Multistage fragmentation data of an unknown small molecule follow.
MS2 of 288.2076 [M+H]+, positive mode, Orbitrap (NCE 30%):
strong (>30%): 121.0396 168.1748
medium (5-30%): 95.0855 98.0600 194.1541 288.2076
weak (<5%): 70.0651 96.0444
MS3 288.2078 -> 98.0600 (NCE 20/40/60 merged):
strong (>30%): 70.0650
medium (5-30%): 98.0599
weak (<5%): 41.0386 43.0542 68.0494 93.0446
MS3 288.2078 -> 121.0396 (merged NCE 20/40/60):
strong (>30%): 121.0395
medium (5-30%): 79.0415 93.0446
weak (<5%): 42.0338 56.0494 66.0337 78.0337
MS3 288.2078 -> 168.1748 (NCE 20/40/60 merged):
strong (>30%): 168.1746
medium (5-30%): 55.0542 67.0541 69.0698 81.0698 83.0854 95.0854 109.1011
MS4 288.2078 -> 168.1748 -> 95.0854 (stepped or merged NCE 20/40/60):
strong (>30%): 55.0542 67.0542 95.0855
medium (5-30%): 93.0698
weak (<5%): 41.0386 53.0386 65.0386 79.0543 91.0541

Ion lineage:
C17H26N3O+ -(C12H18N2)-> C5H8NO+
C17H26N3O+ -(C11H21N)-> C6H5N2O+
C17H26N3O+ -(C6H4N2O)-> C11H22N+ -(C4H11N)-> C7H11+
Anyone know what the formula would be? C17H25N3O. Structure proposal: c1cc(NC(=O)N2CCCC2CC2CCCCC2)ccn1.
